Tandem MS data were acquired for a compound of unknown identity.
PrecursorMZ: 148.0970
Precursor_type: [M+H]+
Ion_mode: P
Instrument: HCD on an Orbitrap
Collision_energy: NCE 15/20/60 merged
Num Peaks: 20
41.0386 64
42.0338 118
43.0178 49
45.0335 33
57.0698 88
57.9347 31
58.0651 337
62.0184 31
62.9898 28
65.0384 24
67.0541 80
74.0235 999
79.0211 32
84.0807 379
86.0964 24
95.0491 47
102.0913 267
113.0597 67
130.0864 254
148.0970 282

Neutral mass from [M+H]+: 148.0970 - 1.0073 = 147.0897 Da.
We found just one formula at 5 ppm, C6H13NO3, with +1.2 ppm error and RDBE 1.
Going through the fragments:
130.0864 C6H12NO2+, loss of water (H2O)
113.0597 C6H9O2+, loss of H5NO
102.0913 C5H12NO+, loss of formic acid (or H2O + CO) (CH2O2)
84.0807 C5H10N+, loss of CH4O3
74.0235 C2H4NO2+, loss of C4H10O
67.0541 C5H7+, loss of CH7NO3
58.0651 C3H8N+, loss of C3H6O3
57.0698 C4H9+, loss of C2H5NO3; butyl cation
42.0338 C2H4N+, loss of C4H10O3
Pretty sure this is Hydroxyisoleucine, C6H13NO3, SMILES CC(O)C(C)C(N)C(=O)O.
Classify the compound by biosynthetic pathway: Amino acids and Peptides; Small peptides; Aminoacids
Natural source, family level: Fabaceae
